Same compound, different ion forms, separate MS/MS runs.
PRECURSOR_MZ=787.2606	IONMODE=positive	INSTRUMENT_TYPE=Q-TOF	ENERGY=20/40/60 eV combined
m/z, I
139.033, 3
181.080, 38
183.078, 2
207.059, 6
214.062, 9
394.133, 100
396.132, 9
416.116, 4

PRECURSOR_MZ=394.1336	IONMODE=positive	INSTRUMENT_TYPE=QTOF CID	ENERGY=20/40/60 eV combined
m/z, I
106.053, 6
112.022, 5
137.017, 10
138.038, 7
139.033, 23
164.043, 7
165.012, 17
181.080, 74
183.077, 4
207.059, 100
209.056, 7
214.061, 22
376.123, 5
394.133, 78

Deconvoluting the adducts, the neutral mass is 393.1267 from 787.2606 as [2M+H]+; 393.1263 from 394.1336 as [M+H]+.
{"formula": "C20H19N5O2S", "fragments": "from the [2M+H]+ precursor, 394.133 C20H20N5O2S+; 207.059 C10H11N2OS+; 181.080 C9H13N2S+", "smiles": "CC(C)c1nn(C)c2sc(C(=O)Nc3cccc(Oc4cccnn4)c3)cc12", "name": "1-methyl-3-(propan-2-yl)-N-[3-(pyridazin-3-yloxy)phenyl]-1H-thieno[2,3-c]pyrazole-5-carboxamide"}
